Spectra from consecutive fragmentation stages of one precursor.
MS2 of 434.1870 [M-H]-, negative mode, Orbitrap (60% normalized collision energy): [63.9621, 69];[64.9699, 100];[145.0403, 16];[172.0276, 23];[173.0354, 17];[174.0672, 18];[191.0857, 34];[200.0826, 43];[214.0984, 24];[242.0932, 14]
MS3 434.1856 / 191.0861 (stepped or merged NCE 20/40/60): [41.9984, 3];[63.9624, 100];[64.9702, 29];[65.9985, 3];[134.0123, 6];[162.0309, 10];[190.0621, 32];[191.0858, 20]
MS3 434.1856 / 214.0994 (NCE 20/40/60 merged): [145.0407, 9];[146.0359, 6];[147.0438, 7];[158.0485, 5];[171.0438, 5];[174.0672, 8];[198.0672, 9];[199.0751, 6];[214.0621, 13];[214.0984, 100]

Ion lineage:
C20H28N5O4S-, minus C13H13N3O2 gives C7H15N2O2S-
C20H28N5O4S-, minus C8H16N2O3S gives C12H12N3O-
FORMULA: C20H29N5O4S
SMILES: c1(S(=O)(=O)N2CCN(CCC)CC2)cc(-c2[nH]ncc2C(=O)N2CCCC2)oc1C
NAME: 1-({2-METHYL-5-[4-(PYRROLIDINE-1-CARBONYL)-1H-PYRAZOL-5-YL]FURAN-3-YL}SULFONYL)-4-PROPYLPIPERAZINE
